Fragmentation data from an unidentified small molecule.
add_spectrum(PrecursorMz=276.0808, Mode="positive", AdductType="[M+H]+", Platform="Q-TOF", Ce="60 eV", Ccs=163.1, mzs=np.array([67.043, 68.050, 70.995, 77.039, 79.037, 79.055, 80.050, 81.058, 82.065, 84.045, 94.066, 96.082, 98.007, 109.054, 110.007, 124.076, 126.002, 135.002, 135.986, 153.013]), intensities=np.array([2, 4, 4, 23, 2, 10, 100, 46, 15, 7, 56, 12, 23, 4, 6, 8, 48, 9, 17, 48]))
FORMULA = C13H13N3O2S
SMILES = CC(C)c1cnc(Cn2cnc3ccsc3c2=O)o1
NAME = 3-{[5-(propan-2-yl)-1,3-oxazol-2-yl]methyl}-3H,4H-thieno[3,2-d]pyrimidin-4-one
